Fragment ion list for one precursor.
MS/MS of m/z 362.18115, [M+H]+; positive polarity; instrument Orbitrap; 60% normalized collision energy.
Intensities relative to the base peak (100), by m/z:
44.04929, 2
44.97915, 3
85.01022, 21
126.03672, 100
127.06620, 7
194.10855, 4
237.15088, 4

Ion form [M+H]+; neutral M computed as 362.18115 - 1.0073 = 361.1739.
My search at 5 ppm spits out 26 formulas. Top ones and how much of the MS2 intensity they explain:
C18H24FN5S +0.6 ppm, 100%
C15H25F2N5OS -2.5 ppm, 100%
C15H22F3N5O2 +3.6 ppm, 98%
Fragments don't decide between C18H24FN5S and C15H25F2N5OS here. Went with C18H24FN5S (+0.6 ppm, RDBE 9).
Explaining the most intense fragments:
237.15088 C12H18FN4+, loss of C6H7NS
194.10855 C10H13FN3+, loss of C8H12N2S
127.06620 C6H8FN2+, loss of C12H17N3S
126.03672 C6H8NS+, loss of C12H17FN4
Our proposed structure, CCc1ncnc(N2CC3CN(Cc4sc(C)nc4C)CC3C2)c1F, matches the formula C18H24FN5S.
